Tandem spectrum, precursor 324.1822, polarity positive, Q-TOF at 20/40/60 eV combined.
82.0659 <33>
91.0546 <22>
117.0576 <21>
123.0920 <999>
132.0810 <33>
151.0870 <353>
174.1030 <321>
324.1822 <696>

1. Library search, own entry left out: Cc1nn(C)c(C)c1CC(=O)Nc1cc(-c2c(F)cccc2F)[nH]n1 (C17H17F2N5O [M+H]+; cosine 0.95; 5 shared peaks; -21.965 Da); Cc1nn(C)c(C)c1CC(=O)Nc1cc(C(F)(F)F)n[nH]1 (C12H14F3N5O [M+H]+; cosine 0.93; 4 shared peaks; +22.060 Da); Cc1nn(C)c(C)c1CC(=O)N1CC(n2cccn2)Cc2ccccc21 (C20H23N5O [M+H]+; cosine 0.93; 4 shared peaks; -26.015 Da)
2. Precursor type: [M+H]+
3. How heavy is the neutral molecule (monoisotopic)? 323.1746
4. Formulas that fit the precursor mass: C18H21N5O (+1.0 ppm), C18H29NS2 (+2.4 ppm), C17H25NO5 (+5.1 ppm); 23 CHNOPSFCl formulas within 10 ppm
5. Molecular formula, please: C18H21N5O
6. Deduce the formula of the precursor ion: C18H22N5O+
7. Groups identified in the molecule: amide, benzene ring, pyrazole
8. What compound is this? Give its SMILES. Cc1ccccc1-c1cc(NC(=O)Cc2c(C)nn(C)c2C)[nH]n1
